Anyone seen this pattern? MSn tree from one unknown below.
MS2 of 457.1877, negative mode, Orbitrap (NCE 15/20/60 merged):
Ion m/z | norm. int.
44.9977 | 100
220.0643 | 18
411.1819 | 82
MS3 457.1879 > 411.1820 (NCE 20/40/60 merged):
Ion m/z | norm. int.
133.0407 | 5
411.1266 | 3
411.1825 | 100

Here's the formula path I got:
C26H25N4O4- -(CH2O2)-> C25H23N4O2-
ADDUCT	[M+HCOO]-
FORMULA	C25H24N4O2
SMILES	CC(C)Cn1c(=O)c(-c2ccc(C(=O)NCc3ccncc3)cc2)nc2ccccc21
NAME	4-[4-(2-METHYLPROPYL)-3-OXO-3,4-DIHYDROQUINOXALIN-2-YL]-N-[(PYRIDIN-4-YL)METHYL]BENZAMIDE
